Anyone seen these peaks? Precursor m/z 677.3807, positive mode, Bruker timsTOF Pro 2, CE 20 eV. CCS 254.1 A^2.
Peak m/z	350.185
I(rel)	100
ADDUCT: [2M+Na]+
FORMULA: C19H25N3O2
